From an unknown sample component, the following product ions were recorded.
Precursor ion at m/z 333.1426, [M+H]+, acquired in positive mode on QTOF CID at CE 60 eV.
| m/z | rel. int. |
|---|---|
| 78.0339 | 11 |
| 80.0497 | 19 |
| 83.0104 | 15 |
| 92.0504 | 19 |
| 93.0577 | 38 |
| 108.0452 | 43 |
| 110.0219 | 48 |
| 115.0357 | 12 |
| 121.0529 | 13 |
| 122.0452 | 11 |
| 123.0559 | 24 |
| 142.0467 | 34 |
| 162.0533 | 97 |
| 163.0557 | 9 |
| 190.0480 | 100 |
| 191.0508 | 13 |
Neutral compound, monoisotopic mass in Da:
332.1348
Write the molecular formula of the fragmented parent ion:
C15H20F3N2O3+
Fragmentation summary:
190.0480 C8H7F3NO+, 162.0533 C7H7F3N+, 142.0467 C7H6F2N+, 123.0559 C6H7N2O+, 93.0577 C6H7N+
What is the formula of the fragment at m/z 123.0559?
C6H7N2O+
If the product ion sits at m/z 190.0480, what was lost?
C7H13NO2
Which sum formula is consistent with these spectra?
C15H19F3N2O3
Degrees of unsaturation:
6
Present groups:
amide; pyridine; trifluoromethyl
Report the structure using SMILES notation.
CC1OCCCC1C(=O)NCc1ccc(OCC(F)(F)F)nc1
